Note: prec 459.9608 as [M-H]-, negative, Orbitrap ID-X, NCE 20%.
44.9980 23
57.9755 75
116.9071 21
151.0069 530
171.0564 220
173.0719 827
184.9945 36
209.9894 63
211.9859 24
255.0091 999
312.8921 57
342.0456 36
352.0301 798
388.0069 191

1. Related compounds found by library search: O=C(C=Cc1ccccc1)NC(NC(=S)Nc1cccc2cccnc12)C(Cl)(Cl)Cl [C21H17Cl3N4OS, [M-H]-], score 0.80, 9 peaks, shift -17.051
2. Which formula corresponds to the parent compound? C18H15Cl4N3OS
3. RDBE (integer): 11
4. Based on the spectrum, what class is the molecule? Cinnamic acid amides
5. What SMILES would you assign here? O=C(C=Cc1ccccc1)NC(NC(=S)Nc1ccc(Cl)cc1)C(Cl)(Cl)Cl
